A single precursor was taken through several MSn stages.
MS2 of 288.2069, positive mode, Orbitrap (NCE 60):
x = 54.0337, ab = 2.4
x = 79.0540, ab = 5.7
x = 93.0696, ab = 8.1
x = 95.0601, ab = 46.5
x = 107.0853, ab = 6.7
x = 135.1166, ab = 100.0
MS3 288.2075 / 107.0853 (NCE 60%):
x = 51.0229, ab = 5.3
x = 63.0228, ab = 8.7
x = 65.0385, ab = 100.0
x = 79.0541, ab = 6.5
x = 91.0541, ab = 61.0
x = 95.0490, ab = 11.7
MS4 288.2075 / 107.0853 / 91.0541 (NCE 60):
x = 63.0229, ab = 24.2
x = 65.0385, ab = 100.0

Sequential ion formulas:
C17H26N3O+, minus C9H15N3O gives C8H11+, minus CH4 gives C7H7+
1. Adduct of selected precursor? [M+H]+
2. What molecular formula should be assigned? C17H25N3O
3. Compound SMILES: CN(Cc1nccn1C)C(=O)C12CC3CC(CC(C3)C1)C2
